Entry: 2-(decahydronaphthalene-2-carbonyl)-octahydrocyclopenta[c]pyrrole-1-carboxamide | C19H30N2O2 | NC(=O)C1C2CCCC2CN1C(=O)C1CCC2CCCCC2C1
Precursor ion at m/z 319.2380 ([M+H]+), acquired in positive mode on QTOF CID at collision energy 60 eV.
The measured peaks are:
110.097(1.000) C7H12N+
81.071(0.398) C6H9+
95.086(0.310) C7H11+
79.055(0.076) C6H7+
93.071(0.058) C7H9+
137.133(0.036) C10H17+
77.039(0.031) C6H5+
91.055(0.024) C7H7+
Collision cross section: 182.5
